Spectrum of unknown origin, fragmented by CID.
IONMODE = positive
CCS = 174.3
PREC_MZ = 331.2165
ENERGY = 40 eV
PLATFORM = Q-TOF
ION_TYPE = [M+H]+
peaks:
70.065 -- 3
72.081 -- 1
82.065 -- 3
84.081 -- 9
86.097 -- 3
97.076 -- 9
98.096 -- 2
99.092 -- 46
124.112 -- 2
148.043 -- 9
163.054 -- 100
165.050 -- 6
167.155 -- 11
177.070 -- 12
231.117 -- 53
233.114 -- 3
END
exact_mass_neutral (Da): 330.2089. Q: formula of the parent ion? C15H31N4O2S+. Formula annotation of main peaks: 231.117 C10H19N2O2S+, 167.155 C10H19N2+, 99.092 C5H11N2+. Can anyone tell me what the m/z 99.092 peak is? C5H11N2+. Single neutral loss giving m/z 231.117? C5H12N2. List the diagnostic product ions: 84.081 = tetrahydropyridinium (piperidine type). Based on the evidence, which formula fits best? C15H30N4O2S. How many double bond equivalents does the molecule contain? 3. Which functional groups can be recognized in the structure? tertiary amine; sulfonamide; piperidine; piperazine. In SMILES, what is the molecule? CN1CCN(S(=O)(=O)N2CCC(N3CCCCC3)CC2)CC1.
